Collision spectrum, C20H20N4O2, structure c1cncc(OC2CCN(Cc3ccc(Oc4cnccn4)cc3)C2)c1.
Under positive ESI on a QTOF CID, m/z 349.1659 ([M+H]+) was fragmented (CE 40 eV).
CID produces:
96.0448;2.6
103.0539;2.7
130.0657;23.1
157.0767;100.0
185.0717;33.4
CCS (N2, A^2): 191.1
